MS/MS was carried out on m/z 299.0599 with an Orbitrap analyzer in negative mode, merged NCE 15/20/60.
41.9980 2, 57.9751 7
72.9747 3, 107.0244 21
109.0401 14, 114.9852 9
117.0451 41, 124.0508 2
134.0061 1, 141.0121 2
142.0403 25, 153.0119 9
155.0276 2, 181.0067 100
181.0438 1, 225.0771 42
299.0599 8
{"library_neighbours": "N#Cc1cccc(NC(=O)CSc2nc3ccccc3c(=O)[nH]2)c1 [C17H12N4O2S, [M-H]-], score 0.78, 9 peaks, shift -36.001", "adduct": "[M-H]-", "candidate_formulas": "C13H16O6S (+1.4 ppm), C16H13ClN2O2 (+2.1 ppm), C14H12N4O2S (-3.1 ppm), C7H14F5N2O3P (+3.2 ppm), C12H6F2N8 (-3.9 ppm); 25 CHNOPSFCl formulas within 5 ppm", "formula": "C14H12N4O2S", "diagnostic_ions": "41.9980 = cyanate", "smiles": "Cc1cc(=O)nc(SCC(=O)Nc2ccccc2C#N)[nH]1"}
